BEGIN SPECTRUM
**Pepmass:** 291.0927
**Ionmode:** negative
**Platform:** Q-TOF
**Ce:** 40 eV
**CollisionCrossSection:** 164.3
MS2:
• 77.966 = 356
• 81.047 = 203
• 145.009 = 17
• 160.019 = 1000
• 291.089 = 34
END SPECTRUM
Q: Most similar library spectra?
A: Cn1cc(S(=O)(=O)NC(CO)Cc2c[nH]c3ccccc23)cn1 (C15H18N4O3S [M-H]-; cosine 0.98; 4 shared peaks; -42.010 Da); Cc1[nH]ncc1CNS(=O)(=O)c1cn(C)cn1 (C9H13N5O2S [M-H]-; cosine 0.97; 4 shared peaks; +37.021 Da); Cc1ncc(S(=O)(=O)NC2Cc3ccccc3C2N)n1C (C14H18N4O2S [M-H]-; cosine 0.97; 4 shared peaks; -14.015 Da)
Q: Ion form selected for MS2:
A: [M-H]-
Q: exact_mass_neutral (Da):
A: 292.0994
Q: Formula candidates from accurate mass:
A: C13H22ClO3P (+1.6 ppm), C13H16N4O2S (+2.0 ppm), C10H15ClF2N6 (-5.1 ppm); 39 CHNOPSFCl formulas within 10 ppm
Q: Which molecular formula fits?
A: C13H16N4O2S
Q: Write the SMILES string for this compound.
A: Cn1cnc(S(=O)(=O)NC2Cc3ccccc3C2N)c1
